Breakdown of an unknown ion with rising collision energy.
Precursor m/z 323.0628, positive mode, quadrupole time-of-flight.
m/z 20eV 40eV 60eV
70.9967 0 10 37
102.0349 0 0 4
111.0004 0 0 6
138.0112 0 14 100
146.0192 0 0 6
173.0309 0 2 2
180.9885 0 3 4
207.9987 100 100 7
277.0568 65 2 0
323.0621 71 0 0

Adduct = [M+H]+
Formula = C15H15ClN2O2S
Smiles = c1sc(-c2ccc(Cl)cc2)nc1CN1CCCC1C(=O)O
